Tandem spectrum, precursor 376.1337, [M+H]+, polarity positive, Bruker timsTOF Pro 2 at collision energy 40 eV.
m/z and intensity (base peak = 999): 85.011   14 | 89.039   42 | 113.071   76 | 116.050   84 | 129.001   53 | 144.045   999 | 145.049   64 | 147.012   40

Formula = C18H21N3O4S
Smiles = O=C(c1cc2ccccc2[nH]1)N1CCN(C(=O)C2CCS(=O)(=O)C2)CC1
